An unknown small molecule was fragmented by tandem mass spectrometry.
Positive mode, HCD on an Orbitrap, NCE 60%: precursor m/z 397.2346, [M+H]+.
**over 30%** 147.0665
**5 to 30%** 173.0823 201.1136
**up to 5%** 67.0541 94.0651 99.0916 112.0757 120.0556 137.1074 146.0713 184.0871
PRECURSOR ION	C21H29N6O2+
FORMULA	C21H28N6O2
SMILES	CC(=O)N1CCN(CC#CCOC2CCN(c3nccn4nccc34)CC2)CC1
